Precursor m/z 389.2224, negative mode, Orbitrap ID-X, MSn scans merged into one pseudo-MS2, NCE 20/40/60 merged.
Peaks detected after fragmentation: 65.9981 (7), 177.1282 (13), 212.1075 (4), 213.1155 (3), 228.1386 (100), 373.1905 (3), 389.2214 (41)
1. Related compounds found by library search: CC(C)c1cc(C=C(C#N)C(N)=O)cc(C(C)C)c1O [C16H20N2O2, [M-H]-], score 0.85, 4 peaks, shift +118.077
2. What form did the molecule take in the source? [M-H]-
3. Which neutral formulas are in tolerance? C25H30N2O2 (-2.7 ppm), C23H29F3N2 (+3.6 ppm), C13H27F5N8 (+4.6 ppm); 23 CHNOPSFCl formulas within 5 ppm
4. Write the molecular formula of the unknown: C25H30N2O2
5. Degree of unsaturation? 12
6. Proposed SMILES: c1ccccc1CCCNC(=O)C(C#N)=Cc1cc(C(C)C)c(O)c(C(C)C)c1
